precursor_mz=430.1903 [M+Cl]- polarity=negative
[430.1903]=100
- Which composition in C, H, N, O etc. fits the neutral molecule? C23H29N3O3
- Elemental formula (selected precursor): C23H29ClN3O3-
- Which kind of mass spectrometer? Orbitrap ID-X
- Energy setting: stepped or merged NCE 15/20/60
